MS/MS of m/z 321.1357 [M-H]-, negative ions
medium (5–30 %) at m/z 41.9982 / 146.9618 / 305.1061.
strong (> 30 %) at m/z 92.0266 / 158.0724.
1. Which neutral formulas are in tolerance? C18H18N4O2 (0.0 ppm), C12H23ClF4N2O (-1.6 ppm), C13H19ClN8 (+2.7 ppm); 21 CHNOPSFCl formulas within 5 ppm
2. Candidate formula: C18H18N4O2
3. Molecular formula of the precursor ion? C18H17N4O2-
4. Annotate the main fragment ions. 158.0724 C9H8N3-, 92.0266 C6H4O-, 41.9982 CNO-
5. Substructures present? amide; methoxy; benzene ring; pyridine; pyrazole
6. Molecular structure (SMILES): COc1cccc(C(=O)NCc2ccnc(-c3cnn(C)c3)c2)c1
7. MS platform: Orbitrap ID-X
8. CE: NCE 60%
